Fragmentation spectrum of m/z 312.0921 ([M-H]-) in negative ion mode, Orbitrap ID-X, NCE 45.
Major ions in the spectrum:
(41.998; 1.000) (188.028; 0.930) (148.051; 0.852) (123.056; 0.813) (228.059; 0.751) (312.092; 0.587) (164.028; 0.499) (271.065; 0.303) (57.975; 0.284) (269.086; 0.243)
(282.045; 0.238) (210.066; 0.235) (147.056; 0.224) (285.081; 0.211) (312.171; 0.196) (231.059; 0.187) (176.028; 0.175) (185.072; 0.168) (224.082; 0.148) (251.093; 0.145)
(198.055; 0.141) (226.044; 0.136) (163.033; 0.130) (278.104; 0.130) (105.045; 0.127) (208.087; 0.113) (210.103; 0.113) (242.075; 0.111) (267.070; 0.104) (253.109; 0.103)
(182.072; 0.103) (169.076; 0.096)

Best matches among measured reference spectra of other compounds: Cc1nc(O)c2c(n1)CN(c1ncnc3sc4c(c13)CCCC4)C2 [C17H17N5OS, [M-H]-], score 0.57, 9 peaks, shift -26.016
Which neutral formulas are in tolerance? C7H16F5N5OS (-0.6 ppm), C13H17FN3O3P (+0.7 ppm), C15H15N5OS (-1.1 ppm), C9H18Cl2FN7 (+2.9 ppm), C12H16FN5O2S (-4.8 ppm); 22 CHNOPSFCl formulas within 5 ppm
Write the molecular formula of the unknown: C15H15N5OS
Structure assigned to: 6-{5,6-dimethylthieno[2,3-d]pyrimidin-4-yl}-2-methyl-5H,6H,7H-pyrrolo[3,4-d]pyrimidin-4-ol
Tentative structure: c12c(N3Cc4nc(C)[nH]c(=O)c4C3)ncnc1sc(C)c2C
